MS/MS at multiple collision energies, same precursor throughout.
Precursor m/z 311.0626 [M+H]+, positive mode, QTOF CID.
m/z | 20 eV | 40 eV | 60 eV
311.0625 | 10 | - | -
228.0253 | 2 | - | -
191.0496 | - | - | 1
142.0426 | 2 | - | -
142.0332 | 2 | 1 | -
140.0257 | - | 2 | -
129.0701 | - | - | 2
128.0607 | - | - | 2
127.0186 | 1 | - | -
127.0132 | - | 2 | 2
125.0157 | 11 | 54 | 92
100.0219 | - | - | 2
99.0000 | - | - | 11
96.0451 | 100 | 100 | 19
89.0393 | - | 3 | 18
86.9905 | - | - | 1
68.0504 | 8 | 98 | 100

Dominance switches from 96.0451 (C5H6NO+) to 68.0504 (C4H6N+) across the collision energy range.
FRAGMENTS	125.0157 C7H6Cl+, 96.0451 C5H6NO+, 89.0393 C7H5+, 68.0504 C4H6N+
FORMULA	C14H15ClN2O2S
NAME	N-[(3-chlorophenyl)methyl]-2-{[(3-methyl-1,2-oxazol-4-yl)methyl]sulfanyl}acetamide
SMILES	Cc1nocc1CSCC(=O)NCc1cccc(Cl)c1
